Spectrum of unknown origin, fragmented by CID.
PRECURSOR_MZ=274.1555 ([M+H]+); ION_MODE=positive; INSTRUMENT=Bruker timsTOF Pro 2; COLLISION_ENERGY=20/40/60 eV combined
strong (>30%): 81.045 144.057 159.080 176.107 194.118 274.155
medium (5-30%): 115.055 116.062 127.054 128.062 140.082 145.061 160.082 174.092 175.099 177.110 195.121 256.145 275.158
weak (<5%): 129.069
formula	C15H19N3O2
smiles	C1(c2cccc(OC)c2)CC(O)CN1Cc1c[nH]cn1
